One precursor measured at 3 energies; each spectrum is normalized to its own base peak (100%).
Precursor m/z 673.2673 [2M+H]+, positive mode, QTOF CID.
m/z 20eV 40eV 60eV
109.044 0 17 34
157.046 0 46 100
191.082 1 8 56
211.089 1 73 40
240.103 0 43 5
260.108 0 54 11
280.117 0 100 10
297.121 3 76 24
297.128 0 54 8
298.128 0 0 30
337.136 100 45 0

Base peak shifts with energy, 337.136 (C17H19F2N2O3+) first, then 157.046 (C8H7F2O+) at the top of the ramp.
- For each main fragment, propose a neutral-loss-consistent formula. 337.136 C17H19F2N2O3+; 260.108 C15H15FNO2+; 157.046 C8H7F2O+; 109.044 C7H6F+
- Candidate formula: C17H18F2N2O3
- Deduced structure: CNC(=O)c1ccc(OC)c(NCc2ccccc2OC(F)F)c1
